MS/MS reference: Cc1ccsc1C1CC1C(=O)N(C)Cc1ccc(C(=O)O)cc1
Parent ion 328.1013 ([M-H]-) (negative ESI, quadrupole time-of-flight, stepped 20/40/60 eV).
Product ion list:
328.1017 100 C18H18NO3S-
284.1116 5 C17H18NOS-
227.0904 5
194.0647 12 C10H12NOS-
192.0478 2 C10H10NOS-
172.0772 3 C11H10NO-
163.0228 19 C9H7OS-
146.0610 5 C9H8NO-
137.0436 16 C8H9S-
135.0274 6 C8H7S-
111.0281 14 C6H7S-
109.0124 8 C6H5S-
97.0124 10 C5H5S-
96.0040 3 C5H4S-
77.0405 4 C6H5-
